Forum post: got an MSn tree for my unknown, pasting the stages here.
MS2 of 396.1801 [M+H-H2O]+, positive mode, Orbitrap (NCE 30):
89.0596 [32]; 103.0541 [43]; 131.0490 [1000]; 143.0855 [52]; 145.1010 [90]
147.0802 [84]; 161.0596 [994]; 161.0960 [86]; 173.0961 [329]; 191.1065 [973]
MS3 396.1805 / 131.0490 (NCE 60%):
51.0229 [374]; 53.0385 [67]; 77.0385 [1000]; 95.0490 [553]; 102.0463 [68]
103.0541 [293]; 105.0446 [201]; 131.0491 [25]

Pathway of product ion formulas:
C23H26NO5+, minus C14H19NO4 gives C9H7O+
Question: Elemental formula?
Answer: C23H27NO6
Question: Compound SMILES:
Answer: COc1ccccc1C1(C(=O)NCCC(O)c2ccc3c(c2)OCO3)CCOCC1
